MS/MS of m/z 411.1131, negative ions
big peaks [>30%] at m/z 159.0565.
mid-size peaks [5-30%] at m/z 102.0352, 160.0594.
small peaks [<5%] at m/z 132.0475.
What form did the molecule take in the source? [M-H]-
Which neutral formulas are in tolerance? C11H24Cl2F2N6O4 (-0.1 ppm), C20H20N4O4S (-0.4 ppm), C12H25ClN8O2S2 (-6.5 ppm), C11H23F3N4O7S (-8.7 ppm); 208 CHNOPSFCl formulas within 10 ppm
Write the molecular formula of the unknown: C20H20N4O4S
From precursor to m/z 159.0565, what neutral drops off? C11H12N2O3S
Proposed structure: O=C(Cc1n[nH]c(=O)c2ccccc12)Nc1ccc(S(=O)(=O)N2CCCC2)cc1
MS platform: Bruker timsTOF Pro 2
Energy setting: 40 eV
CCS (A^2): 201.0
